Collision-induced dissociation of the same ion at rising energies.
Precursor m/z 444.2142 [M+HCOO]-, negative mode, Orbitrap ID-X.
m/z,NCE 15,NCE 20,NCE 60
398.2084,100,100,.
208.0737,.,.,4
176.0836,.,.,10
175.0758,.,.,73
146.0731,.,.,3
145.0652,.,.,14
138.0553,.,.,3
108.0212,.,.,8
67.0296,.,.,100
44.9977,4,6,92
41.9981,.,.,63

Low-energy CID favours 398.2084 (C22H28N3O4-), whereas high-energy CID favours 67.0296 (C3H3N2-).
Based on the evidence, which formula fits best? C22H29N3O4. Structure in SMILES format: COc1ccc(C2(C(=O)NC3CC(Cn4ccnc4)CC3O)CCOCC2)cc1.
